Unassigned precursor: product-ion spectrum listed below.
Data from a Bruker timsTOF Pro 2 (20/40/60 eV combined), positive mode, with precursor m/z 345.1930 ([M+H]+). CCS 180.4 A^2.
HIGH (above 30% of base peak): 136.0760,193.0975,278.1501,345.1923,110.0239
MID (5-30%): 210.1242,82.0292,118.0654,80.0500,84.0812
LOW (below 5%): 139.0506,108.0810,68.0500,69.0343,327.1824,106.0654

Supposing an [M+H]+ ion, M works out to 345.1930 - 1.0073 = 344.1857 Da.
Entry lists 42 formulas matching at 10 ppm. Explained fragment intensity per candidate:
C15H25FN4O4 -0.8 ppm, 85%
C18H24N4O3 +2.6 ppm, 99%
C12H25N8O2P +5.6 ppm, 99%
Parsimony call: C18H24N4O3 (+2.6 ppm, RDBE 9) beats C12H25N8O2P, which covers the fragments equally but needs more heteroatom kinds.
Explained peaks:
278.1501 C14H20N3O3+, loss of C4H5N
210.1242 C10H16N3O2+, loss of C8H9NO
193.0975 C10H13N2O2+, loss of C8H12N2O
136.0760 C8H10NO+, loss of C10H15N3O2
118.0654 C8H8N+, loss of C10H17N3O3
110.0239 C5H4NO2+, loss of C13H21N3O
82.0292 C4H4NO+, loss of C14H21N3O2
Substructure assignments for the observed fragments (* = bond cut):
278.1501 *CCCC(=O)NC1CCCN(C(=O)c2cc(C)no2)C1
210.1242 *NC1CCCN(C(=O)c2cc(C)no2)C1
193.0975 *C1CCCN(C(=O)c2cc(C)no2)C1
136.0760 *C(=O)CCCn1cccc1
Verdict: Cc1cc(C(=O)N2CCCC(NC(=O)CCCn3cccc3)C2)on1 (formula C18H24N4O3).
